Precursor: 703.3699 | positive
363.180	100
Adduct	[2M+Na]+
Formula	C19H24N4O2
Precursor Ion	C38H48N8NaO4+
Instrument	Bruker timsTOF Pro 2
Collision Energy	20/40/60 eV combined
Ccs	275.5
